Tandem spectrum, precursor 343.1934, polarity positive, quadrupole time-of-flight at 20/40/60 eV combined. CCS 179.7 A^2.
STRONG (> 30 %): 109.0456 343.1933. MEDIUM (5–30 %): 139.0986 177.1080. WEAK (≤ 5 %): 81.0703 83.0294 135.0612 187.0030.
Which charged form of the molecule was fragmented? [M+H]+. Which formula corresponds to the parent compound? C19H23FN4O. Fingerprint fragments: 109.0456 = fluorobenzyl. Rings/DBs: 10. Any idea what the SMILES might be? Cc1nnc(NC(=O)C2(c3ccc(F)cc3)CCCCC2)n1C1CC1.
